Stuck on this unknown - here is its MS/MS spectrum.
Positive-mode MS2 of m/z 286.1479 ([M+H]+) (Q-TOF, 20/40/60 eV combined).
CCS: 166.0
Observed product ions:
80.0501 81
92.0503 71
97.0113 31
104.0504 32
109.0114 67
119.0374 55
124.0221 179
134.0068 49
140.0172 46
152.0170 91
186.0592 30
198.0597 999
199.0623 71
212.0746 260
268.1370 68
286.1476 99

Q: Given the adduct [M+H]+, what is the neutral mass? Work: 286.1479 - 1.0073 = 285.1406 Da.
My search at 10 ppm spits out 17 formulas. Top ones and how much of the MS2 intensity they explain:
C12H17F2N5O +1.8 ppm, 75%
C14H23NO3S +2.7 ppm, 94%
C9H24ClN5OS +5.7 ppm, 66%
C15H16FN5 +5.8 ppm, 69%
Only C14H23NO3S explains m/z 124.0221, assigning it to C6H6NS+; C12H17F2N5O does not.
Consensus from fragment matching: C14H23NO3S (+2.7 ppm error, RDBE 4).
Key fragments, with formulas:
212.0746 C10H14NO2S+, loss of C4H10O
198.0597 C9H12NO2S+, loss of C5H12O
152.0170 C7H6NOS+, loss of C7H18O2
124.0221 C6H6NS+, loss of C8H18O3
80.0501 C5H6N+, loss of C9H18O3S
Here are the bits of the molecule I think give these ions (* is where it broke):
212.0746 *C(*)CNc1ccccc1S(=O)(=O)CC
198.0597 *CNc1ccccc1S(=O)(=O)CC
Final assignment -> 1-{[2-(ethanesulfonyl)phenyl]amino}-3,3-dimethylbutan-2-ol, C14H23NO3S, CCS(=O)(=O)c1ccccc1NCC(O)C(C)(C)C
